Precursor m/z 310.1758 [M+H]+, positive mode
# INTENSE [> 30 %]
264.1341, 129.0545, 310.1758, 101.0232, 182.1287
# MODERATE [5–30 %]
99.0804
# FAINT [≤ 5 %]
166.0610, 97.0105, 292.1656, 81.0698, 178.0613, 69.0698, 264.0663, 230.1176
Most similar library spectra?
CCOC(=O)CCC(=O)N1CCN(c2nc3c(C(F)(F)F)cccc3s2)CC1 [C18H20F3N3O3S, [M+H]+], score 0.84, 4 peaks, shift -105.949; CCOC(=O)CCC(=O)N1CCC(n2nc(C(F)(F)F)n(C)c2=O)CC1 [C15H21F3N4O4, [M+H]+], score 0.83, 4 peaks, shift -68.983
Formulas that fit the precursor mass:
C13H25F2N3OS (-0.4 ppm), C15H23N3O4 (-1.1 ppm), C10H24ClN7O2 (+1.7 ppm), C9H24N7O3P (+2.3 ppm), C15H29ClFNS (-2.6 ppm); 9 CHNOPSFCl formulas within 5 ppm
Molecular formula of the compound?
C15H23N3O4
Which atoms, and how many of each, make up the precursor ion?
C15H24N3O4+
Major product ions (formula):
264.1341 C13H18N3O3+; 182.1287 C9H16N3O+; 166.0610 C7H8N3O2+; 129.0545 C6H9O3+; 101.0232 C4H5O3+; 99.0804 C6H11O+
SMILES:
CCOC(=O)CCC(=O)Nc1cnn(CC2CCOCC2)c1
Which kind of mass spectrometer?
Orbitrap ID-X
Which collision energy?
20% (normalized)
